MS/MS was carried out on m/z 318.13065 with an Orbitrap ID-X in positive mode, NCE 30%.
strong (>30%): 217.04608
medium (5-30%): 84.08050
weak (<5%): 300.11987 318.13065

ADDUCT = [M+H]+
NEUTRAL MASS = 317.1227
FORMULA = C18H17F2NO2
DIAGNOSTIC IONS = 84.08050 = tetrahydropyridinium (piperidine type)
GROUPS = amide, alcohol, benzene ring, piperidine, aryl fluoride
SMILES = O=C(c1cccc(-c2c(F)cccc2F)c1)N1CCCC(O)C1
